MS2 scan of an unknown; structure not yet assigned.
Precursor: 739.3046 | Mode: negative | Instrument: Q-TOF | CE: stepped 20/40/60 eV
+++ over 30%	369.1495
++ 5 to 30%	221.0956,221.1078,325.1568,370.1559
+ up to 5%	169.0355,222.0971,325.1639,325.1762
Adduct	[2M-H]-
Precursor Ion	C34H51N4O10S2-
Formula	C17H26N2O5S
Rdbe	6
Groups	carboxylic acid, methoxy, tertiary amine, sulfonamide, benzene ring, pyrrolidine
Name	5-({[(2S,4S)-4-methoxy-1-methylpyrrolidin-2-yl]methyl}(methyl)sulfamoyl)-2,4-dimethylbenzoic acid
Smiles	COC1CC(CN(C)S(=O)(=O)c2cc(C(=O)O)c(C)cc2C)N(C)C1
